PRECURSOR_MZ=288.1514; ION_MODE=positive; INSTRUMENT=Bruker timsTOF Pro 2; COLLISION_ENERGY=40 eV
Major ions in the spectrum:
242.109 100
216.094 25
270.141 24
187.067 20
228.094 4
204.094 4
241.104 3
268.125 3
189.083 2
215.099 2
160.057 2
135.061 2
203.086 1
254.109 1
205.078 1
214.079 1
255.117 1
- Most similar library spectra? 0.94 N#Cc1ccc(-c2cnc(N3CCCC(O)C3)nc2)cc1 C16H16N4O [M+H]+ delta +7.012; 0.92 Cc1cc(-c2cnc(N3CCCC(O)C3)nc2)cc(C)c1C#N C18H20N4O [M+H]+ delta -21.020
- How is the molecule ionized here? [M+H]+
- Which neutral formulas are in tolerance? C13H19F2N3O2 (-1.4 ppm), C16H18FN3O (+2.6 ppm), C8H22FN5O3S (+4.8 ppm), C11H18F5N3 (+7.1 ppm); 16 CHNOPSFCl formulas within 10 ppm
- What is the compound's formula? C16H18FN3O
- Main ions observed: 270.141 C16H17FN3+, 242.109 C14H13FN3+, 228.094 C13H11FN3+, 216.094 C12H11FN3+, 187.067 C11H8FN2+
- Can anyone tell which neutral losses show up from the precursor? H2O (water) to 270.141
- Which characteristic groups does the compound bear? alcohol; benzene ring; piperidine; pyrimidine; aryl fluoride
- Resolved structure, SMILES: Cc1cccc(-c2cnc(N3CCCC(O)C3)nc2)c1F
